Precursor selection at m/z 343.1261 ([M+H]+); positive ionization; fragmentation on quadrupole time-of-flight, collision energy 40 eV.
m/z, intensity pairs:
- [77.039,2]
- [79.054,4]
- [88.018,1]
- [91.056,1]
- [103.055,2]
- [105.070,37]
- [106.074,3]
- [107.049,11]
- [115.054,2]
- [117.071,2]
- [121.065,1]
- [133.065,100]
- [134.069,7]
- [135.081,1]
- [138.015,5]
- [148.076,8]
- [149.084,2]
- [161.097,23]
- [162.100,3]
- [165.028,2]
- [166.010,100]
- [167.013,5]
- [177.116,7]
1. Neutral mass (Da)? 342.1180
2. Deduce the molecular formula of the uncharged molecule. C19H16F2N2O2
3. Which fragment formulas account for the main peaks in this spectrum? 166.010 C8H2F2NO+, 148.076 C9H10NO+, 138.015 C7H2F2N+, 133.065 C9H9O+, 107.049 C7H7O+, 105.070 C8H9+, 79.054 C6H7+
4. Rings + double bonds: 12
5. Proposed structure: c1cc(OCC)ccc1C1CC1NC(=O)c1c(F)cc(C#N)cc1F
